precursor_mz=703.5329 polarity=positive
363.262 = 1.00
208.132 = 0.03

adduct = [2M+Na]+
formula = C19H36N2O3
fragments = 363.262 C19H36N2NaO3+, 208.132 C10H19NNaO2+
smiles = CCC(CC)(CC)CNC(=O)N1CCC(OCC2CCCO2)CC1
name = N-(2,2-diethylbutyl)-4-[(oxolan-2-yl)methoxy]piperidine-1-carboxamide
instrument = Bruker timsTOF Pro 2
collision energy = stepped 20/40/60 eV
ccs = 269.0
